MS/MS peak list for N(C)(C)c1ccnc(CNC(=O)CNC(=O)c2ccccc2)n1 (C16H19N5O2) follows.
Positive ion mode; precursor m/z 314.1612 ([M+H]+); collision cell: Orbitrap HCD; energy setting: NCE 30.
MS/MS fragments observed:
153.113, 1.00 | 105.033, 0.14 | 296.151, 0.12 | 314.161, 0.11 | 134.060, 0.04 | 163.098, 0.04 | 162.055, 0.03 | 193.109, 0.03 | 175.098, 0.02
